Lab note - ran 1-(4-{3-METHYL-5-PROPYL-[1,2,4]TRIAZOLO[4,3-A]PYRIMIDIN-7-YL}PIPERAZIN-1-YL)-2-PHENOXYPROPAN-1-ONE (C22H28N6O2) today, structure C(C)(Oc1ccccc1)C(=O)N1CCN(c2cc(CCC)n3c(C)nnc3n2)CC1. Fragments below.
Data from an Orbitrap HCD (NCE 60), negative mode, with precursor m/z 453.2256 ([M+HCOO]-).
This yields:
Major, >30%: 44.998
Moderate, 5-30%: 92.050 [C6H6N-]; 93.034 [C6H5O-]; 216.126 [C11H14N5-]
Minor, <5%: 118.066 [C8H8N-]; 189.115 [C10H13N4-]
